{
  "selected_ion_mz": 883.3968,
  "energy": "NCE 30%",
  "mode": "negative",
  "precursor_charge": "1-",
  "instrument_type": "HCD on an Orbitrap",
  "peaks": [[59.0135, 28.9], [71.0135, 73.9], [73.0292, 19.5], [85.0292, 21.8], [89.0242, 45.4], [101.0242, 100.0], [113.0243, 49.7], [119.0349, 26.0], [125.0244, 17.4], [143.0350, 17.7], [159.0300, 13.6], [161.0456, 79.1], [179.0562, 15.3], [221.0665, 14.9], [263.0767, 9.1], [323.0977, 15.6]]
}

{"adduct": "[M+HCOO]-", "formula": "C42H62O17", "smiles": "COC1CC(OC2CCC3(C)C(CCC45OC46CC=C(C4=CC(=O)OC4)C6(C)CCC35)C2)OC(C)C1OC1OC(COC2OC(CO)C(O)C(O)C2O)C(O)C(O)C1O", "name": "Dehydroadynerigenin beta-neritrioside"}
